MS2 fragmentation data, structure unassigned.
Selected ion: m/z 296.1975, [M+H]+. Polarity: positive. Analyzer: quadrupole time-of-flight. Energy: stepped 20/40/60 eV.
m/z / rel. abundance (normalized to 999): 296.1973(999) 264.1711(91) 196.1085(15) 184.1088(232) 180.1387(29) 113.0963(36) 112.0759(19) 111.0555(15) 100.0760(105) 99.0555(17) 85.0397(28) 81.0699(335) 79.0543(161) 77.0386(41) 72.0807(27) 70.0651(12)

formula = C15H25N3O3
smiles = COCC1(CN2CC(C)OC(c3nnc(C)o3)C2)CCC1
